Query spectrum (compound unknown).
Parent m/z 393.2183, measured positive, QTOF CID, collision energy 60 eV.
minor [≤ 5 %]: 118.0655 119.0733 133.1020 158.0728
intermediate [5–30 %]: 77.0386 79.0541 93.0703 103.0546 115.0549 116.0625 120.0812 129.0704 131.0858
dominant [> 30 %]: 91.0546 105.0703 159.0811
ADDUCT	[M+H]+
NEUTRAL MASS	392.2100
PRECURSOR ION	C24H29N2O3+
FRAGMENTS	159.0811 C11H11O+; 120.0812 C8H10N+; 105.0703 C8H9+; 93.0703 C7H9+; 91.0546 C7H7+
DIAGNOSTIC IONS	91.0546 = benzyl/tropylium, 77.0386 = phenyl
FORMULA	C24H28N2O3
RDBE	12
GROUPS	amide; tertiary amine; benzene ring; morpholine; furan
SMILES	Cc1ccc2c(CC(=O)NCc3ccc(CN4CCOCC4)cc3)coc2c1C
NAME	2-(6,7-dimethyl-1-benzofuran-3-yl)-N-({4-[(morpholin-4-yl)methyl]phenyl}methyl)acetamide
